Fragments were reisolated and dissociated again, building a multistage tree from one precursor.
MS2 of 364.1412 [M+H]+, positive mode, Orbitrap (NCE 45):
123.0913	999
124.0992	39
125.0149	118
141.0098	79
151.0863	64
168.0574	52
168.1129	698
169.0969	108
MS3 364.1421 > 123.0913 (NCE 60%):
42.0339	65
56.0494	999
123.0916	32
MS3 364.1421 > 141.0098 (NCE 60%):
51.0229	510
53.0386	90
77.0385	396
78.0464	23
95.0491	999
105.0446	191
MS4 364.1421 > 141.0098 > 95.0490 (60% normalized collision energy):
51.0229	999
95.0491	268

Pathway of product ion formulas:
C18H23ClN3O3+ -(C11H12ClNO3)-> C7H11N2+
C18H23ClN3O3+ -(C11H17N3O2)-> C7H6ClO+
Proposed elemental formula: C18H22ClN3O3. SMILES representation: CCC(NC(=O)Cc1c(C)nn(C)c1C)(C(=O)O)c1ccc(Cl)cc1.
